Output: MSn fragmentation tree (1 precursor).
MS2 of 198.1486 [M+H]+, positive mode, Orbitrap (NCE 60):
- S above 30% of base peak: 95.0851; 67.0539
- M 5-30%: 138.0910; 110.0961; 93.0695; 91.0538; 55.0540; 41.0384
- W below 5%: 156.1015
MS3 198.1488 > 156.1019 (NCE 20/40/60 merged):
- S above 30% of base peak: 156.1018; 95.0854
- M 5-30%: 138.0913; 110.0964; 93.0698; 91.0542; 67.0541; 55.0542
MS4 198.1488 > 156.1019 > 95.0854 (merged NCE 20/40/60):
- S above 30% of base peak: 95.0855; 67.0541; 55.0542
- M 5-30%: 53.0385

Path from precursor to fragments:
C11H20NO2+ -(C3H6)-> C8H14NO2+ -(CH3NO2)-> C7H11+
formula	C11H19NO2
smiles	CC(C)N1C2CCC1CC(C(=O)O)C2
